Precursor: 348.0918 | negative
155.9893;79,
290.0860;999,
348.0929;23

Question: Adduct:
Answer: [M-H]-
Question: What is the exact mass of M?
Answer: 349.0984
Question: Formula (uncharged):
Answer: C17H19NO5S
Question: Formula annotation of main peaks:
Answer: 290.0860 C15H16NO3S-
Question: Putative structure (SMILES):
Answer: N(C)(c1cc(C)cc(C)c1)S(=O)(=O)c1ccc(OCC(=O)O)cc1
Question: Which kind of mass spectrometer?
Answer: Bruker timsTOF Pro 2
Question: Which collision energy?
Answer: 20 eV
Question: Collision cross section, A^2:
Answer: 179.8
